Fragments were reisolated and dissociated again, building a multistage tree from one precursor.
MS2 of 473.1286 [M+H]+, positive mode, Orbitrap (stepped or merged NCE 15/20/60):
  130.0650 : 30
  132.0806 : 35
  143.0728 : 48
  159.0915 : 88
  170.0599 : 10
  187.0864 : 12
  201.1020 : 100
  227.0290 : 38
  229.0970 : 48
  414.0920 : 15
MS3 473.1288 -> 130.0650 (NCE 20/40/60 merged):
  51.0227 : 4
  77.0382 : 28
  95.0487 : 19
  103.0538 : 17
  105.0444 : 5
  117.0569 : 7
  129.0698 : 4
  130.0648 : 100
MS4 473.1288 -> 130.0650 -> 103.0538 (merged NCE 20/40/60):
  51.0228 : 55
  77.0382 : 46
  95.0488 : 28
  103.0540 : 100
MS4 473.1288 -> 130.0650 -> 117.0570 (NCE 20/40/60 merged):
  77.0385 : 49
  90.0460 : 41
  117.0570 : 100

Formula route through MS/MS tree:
C22H19F6N2O3+ -(C13H11F6NO3)-> C9H8N+ -(CHN)-> C8H7+
C22H19F6N2O3+ -(C13H11F6NO3)-> C9H8N+ -(CH)-> C8H7N+
1. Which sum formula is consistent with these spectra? C22H18F6N2O3
2. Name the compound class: Carboxylic acids and derivatives / Amino acids, peptides, and analogues
3. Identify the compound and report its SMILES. CC(=O)NC(Cc1c[nH]c2ccccc12)C(=O)OCc1cc(C(F)(F)F)cc(C(F)(F)F)c1
